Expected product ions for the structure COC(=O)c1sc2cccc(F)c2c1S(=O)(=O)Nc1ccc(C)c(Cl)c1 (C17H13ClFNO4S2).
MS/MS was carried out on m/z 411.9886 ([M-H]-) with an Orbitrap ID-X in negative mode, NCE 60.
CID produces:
M/Z | rel. int.
125.9932 | 161
151.0009 | 1000
151.9963 | 609
165.9878 | 223
267.9978 | 135
269.0052 | 255
288.0040 | 71
